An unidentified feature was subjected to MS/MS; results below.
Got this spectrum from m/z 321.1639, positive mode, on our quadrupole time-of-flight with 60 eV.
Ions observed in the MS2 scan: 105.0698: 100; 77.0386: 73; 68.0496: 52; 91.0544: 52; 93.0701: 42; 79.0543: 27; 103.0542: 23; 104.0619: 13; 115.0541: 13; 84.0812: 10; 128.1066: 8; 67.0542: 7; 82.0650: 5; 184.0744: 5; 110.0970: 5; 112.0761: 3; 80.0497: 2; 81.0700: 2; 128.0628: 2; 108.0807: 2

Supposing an [M+H]+ ion, M works out to 321.1639 - 1.0073 = 320.1566 Da.
Accurate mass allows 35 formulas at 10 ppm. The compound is C17H24N2O2S (+2.4 ppm, 7 rings plus double bonds).
Peak-by-peak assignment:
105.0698 C8H9+, loss of C9H16N2O2S
104.0619 C8H8+, loss of C9H17N2O2S
103.0542 C8H7+, loss of C9H18N2O2S
93.0701 C7H9+, loss of C10H16N2O2S
91.0544 C7H7+, loss of C10H18N2O2S; benzyl/tropylium
84.0812 C5H10N+, loss of C12H15NO2S; tetrahydropyridinium (piperidine type)
79.0543 C6H7+, loss of C11H18N2O2S
77.0386 C6H5+, loss of C11H20N2O2S; phenyl
68.0496 C4H6N+, loss of C13H19NO2S
Proposed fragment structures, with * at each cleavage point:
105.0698 *Cc1cccc(C*)c1
104.0619 *Cc1cccc(C*)c1
103.0542 *Cc1cccc(C*)c1
79.0543 *c1cccc(*)c1
The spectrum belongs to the C17H24N2O2S compound CSCc1cccc(CNC(=O)N2C3CCC2CC(O)C3)c1.
